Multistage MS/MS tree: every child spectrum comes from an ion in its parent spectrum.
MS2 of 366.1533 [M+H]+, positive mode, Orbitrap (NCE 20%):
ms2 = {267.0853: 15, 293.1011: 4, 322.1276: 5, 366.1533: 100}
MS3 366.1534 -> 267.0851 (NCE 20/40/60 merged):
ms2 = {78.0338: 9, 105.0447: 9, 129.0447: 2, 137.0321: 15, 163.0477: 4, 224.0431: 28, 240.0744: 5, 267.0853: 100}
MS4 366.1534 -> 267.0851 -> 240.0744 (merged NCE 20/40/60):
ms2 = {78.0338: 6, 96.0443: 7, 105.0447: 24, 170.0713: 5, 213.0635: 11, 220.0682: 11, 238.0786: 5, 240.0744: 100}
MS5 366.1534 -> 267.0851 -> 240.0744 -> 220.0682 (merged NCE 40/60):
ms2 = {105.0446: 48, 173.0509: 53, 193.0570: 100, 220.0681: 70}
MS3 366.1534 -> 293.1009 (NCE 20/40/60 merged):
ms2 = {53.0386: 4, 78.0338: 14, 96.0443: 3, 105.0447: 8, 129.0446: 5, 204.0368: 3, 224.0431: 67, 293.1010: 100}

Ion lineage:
C17H19F3N5O+ -(C5H9NO)-> C12H10F3N4+ -(CHN)-> C11H9F3N3+ -(FH)-> C11H8F2N3+
C17H19F3N5O+ -(C3H7NO)-> C14H12F3N4+
Question: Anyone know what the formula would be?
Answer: C17H18F3N5O
Question: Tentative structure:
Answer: c1(-c2nc(N3CCN(C4COC4)CC3)cc(C(F)(F)F)n2)cccnc1
